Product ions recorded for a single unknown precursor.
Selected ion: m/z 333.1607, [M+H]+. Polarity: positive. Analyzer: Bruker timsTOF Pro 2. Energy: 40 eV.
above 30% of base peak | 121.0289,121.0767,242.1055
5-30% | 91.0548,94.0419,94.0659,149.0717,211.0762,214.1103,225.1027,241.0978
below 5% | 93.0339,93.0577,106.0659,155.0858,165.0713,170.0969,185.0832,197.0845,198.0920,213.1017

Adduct [M+H]+ -> M = 333.1607 - 1.0073 = 332.1534 Da
Taking C21H20N2O2 from the 51 candidates at 10 ppm (+2.8 ppm error, RDBE 13).
Fragment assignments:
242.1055 C14H14N2O2+, loss of C7H7
241.0978 C14H13N2O2+, loss of toluene (C7H8)
225.1027 C14H13N2O+, loss of C7H8O
149.0717 C8H9N2O+, loss of C13H12O
121.0767 C7H9N2+, loss of C14H12O2
121.0289 C7H5O2+, loss of C14H16N2
91.0548 C7H7+, loss of C14H14N2O2; benzyl/tropylium
The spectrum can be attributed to 3-(benzyloxy)-N-[(5-methylpyridin-3-yl)methyl]benzamide, C21H20N2O2, Cc1cncc(CNC(=O)c2cccc(OCc3ccccc3)c2)c1.
Positional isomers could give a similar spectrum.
